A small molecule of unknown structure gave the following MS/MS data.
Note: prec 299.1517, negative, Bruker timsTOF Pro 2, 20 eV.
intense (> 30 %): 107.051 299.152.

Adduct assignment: [M-H]-. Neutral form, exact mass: 300.1586. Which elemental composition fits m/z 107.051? C7H7O-. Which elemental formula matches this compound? C16H20N4O2. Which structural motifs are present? amide, phenol, benzene ring. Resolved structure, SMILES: O=C(Cc1cccc(O)c1)Nc1ncn(C2CCCCC2)n1. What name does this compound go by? N-(1-cyclohexyl-1H-1,2,4-triazol-3-yl)-2-(3-hydroxyphenyl)acetamide.
